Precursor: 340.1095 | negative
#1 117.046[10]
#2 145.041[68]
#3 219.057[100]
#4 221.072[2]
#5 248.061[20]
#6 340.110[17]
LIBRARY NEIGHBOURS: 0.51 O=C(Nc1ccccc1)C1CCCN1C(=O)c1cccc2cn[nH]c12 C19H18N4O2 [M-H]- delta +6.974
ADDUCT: [M-H]-
NEUTRAL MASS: 341.1164
CANDIDATE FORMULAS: C21H15N3O2 (+1.0 ppm), C15H26Cl2FNS (+6.1 ppm), C10H20F5N3O2S (-8.4 ppm), C13H16FN5O5 (+9.5 ppm); 64 CHNOPSFCl formulas within 10 ppm
FORMULA: C21H15N3O2
GROUPS: amide, benzene ring
SMILES: O=C(Nc1ccccc1)c1cccc(Oc2cnc3ccccc3n2)c1
INSTRUMENT: Bruker timsTOF Pro 2
COLLISION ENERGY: 20/40/60 eV combined
CCS: 190.8
